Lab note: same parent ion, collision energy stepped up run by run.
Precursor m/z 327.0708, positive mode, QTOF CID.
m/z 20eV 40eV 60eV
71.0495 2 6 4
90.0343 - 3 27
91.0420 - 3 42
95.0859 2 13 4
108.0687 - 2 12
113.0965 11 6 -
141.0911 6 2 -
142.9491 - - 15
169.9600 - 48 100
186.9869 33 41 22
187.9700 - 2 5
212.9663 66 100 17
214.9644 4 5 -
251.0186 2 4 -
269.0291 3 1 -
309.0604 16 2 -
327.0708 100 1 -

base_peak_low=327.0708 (C14H20BrN2O2+); base_peak_high=169.9600 (C6H5BrN+)
- Which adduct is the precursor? [M+H]+
- List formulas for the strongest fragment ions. 309.0604 C14H18BrN2O+, 212.9663 C7H6BrN2O+, 186.9869 C6H8BrN2+, 169.9600 C6H5BrN+, 113.0965 C7H13O+, 108.0687 C6H8N2+, 95.0859 C7H11+, 91.0420 C6H5N+
- Provide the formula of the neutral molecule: C14H19BrN2O2
- Give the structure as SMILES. CCC1OCCCC1C(=O)Nc1ncc(Br)cc1C
- Chemical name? N-(5-bromo-3-methylpyridin-2-yl)-2-ethyloxane-3-carboxamide
